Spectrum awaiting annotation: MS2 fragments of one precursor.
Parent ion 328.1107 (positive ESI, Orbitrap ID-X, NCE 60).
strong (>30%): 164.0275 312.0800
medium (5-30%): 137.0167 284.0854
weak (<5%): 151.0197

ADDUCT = [M+H]+
FORMULA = C17H17N3O2S
SMILES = COc1cc2c(cc1OC)CN(c1nc3cnccc3s1)CC2
NAME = 6,7-dimethoxy-2-{[1,3]thiazolo[4,5-c]pyridin-2-yl}-1,2,3,4-tetrahydroisoquinoline
